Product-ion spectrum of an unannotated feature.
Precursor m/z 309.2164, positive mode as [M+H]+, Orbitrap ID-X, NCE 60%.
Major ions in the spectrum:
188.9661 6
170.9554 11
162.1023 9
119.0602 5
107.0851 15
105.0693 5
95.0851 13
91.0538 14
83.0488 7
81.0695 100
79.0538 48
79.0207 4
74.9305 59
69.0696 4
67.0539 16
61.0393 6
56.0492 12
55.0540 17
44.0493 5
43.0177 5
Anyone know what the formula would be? C17H28N2O3
Q: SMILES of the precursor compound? O=C(NC1CC2(CCOCC2)C1)NC1CC2(CCOCC2)C1
